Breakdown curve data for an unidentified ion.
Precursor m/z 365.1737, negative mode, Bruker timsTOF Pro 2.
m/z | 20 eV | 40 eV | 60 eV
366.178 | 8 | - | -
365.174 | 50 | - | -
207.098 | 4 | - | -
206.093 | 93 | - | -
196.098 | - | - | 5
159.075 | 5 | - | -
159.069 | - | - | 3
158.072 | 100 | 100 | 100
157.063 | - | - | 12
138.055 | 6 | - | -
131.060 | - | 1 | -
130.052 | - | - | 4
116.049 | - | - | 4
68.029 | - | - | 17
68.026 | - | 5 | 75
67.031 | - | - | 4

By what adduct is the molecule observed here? [M-H]-. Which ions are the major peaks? 206.093 C10H12N3O2-; 158.072 C9H8N3-; 68.026 C2H2N3-. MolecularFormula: C19H22N6O2. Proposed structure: c1(CC(=O)NC2CC(Cn3cccn3)CC2O)ccc(-n2cnnc2)cc1. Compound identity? rac-N-[(1R,2R)-2-hydroxy-4-[(1H-pyrazol-1-yl)methyl]cyclopentyl]-2-[4-(4H-1,2,4-triazol-4-yl)phenyl]acetamide.
